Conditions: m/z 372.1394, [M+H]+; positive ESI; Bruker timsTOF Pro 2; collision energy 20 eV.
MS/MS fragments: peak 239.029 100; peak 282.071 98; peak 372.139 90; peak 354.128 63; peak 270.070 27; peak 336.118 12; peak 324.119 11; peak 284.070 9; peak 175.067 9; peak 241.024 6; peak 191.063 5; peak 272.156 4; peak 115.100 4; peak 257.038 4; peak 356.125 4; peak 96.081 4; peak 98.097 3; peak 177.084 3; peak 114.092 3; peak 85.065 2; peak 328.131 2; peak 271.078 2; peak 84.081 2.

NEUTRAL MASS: 371.1315
PRECURSOR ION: C16H23FN3O4S+
FRAGMENTS: 354.128 C16H21FN3O3S+, 282.071 C12H13FN3O2S+, 239.029 C10H8FN2O2S+
NEUTRAL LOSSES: H2O (water) to 354.128
FORMULA: C16H22FN3O4S
RDBE: 7
GROUPS: alcohol; sulfonamide; benzene ring; pyrazole; aryl fluoride
SMILES: Cc1cnn(-c2ccc(S(=O)(=O)N(C)CC(C)(CO)CO)cc2F)c1
